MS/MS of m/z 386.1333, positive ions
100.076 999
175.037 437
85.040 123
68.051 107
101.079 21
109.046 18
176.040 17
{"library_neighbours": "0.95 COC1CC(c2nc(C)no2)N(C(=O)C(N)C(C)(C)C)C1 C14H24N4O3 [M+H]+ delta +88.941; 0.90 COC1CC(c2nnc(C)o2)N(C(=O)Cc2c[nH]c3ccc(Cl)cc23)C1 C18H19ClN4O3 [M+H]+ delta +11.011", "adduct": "[M+H]+", "neutral_mass": "385.1249", "formula": "C17H18F3N3O4", "rdbe": "9", "groups": "amide; methoxy; benzene ring; pyrrolidine; trifluoromethyl", "smiles": "COC1CC(c2nnc(C)o2)N(C(=O)Cc2ccc(OC(F)(F)F)cc2)C1", "instrument": "Bruker timsTOF Pro 2", "collision_energy": "40 eV", "ccs": "179.5"}
